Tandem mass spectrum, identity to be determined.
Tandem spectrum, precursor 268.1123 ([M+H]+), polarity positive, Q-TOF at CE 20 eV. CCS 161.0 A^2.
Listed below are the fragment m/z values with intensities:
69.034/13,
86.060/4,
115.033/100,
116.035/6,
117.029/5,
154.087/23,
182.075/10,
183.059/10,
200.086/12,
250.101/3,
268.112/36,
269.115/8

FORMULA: C12H17N3O2S
SMILES: Cc1cc(NC(=O)CCCNC(=O)C2CC2)sn1
NAME: 4-(cyclopropylformamido)-N-(3-methyl-1,2-thiazol-5-yl)butanamide
